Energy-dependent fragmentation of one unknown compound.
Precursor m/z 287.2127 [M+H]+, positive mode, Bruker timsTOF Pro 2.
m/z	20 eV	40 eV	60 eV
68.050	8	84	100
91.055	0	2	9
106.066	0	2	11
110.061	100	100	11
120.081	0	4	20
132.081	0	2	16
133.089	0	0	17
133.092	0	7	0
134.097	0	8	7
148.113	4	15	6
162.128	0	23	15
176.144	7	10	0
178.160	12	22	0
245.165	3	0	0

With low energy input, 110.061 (C6H8NO+) is the prominent product ion; with high energy input, 68.050 (C4H6N+) is.
{"fragments": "178.160 C12H20N+, 176.144 C12H18N+, 162.128 C11H16N+, 148.113 C10H14N+, 133.089 C9H11N+, 132.081 C9H10N+, 110.061 C6H8NO+, 68.050 C4H6N+", "formula": "C18H26N2O", "smiles": "Cc1noc(C)c1CNc1ccc(C(C)C)cc1C(C)C", "name": "N-[(3,5-dimethyl-1,2-oxazol-4-yl)methyl]-2,4-bis(propan-2-yl)aniline"}
